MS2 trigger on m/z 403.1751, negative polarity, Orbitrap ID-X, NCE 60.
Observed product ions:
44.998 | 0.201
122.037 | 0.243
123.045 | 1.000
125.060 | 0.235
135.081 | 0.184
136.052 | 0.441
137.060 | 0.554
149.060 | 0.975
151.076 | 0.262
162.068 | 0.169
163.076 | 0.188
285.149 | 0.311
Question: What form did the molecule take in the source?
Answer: [M+HCOO]-
Question: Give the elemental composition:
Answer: C21H26O5
Question: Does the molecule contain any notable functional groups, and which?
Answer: ketone, alcohol, steroid-type tetracycle
Question: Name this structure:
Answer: prednisone
Question: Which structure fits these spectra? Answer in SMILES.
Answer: CC12C=CC(=O)C=C1CCC1C2C(=O)CC2(C)C1CCC2(O)C(=O)CO
